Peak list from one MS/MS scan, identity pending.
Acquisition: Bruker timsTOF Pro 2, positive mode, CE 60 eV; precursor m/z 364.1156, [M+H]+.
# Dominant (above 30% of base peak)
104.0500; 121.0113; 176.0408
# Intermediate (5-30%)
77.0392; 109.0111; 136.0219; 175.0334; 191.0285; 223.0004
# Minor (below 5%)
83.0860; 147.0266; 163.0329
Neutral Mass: 363.1075
Precursor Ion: C17H22N3O2S2+
Fragments: 223.0004 C9H7N2OS2+; 176.0408 C9H8N2S+; 175.0334 C9H7N2S+; 136.0219 C7H6NS+; 77.0392 C6H5+
Diagnostic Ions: 77.0392 = phenyl
Formula: C17H21N3O2S2
Rdbe: 9
Groups: amide; benzene ring
Smiles: C(C(=O)NC1CCCCC1)S(=O)Cc1nnc(-c2ccccc2)s1
